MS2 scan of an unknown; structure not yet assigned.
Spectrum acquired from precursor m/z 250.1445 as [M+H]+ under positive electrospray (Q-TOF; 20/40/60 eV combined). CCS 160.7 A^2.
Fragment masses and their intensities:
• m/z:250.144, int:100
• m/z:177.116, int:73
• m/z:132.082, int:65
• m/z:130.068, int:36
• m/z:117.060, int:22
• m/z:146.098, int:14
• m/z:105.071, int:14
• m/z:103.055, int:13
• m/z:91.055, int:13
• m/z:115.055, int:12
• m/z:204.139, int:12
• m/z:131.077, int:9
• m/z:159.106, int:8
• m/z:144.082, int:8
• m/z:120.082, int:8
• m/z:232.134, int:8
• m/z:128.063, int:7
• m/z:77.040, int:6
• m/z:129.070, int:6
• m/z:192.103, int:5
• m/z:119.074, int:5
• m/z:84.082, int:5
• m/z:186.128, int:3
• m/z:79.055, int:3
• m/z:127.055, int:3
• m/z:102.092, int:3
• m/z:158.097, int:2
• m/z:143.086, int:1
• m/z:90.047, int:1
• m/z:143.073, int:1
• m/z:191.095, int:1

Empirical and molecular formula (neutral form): C14H19NO3. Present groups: carboxylic acid, tertiary amine, benzene ring, morpholine. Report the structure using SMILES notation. CC1CN(C(C)C(=O)O)CC(c2ccccc2)O1.
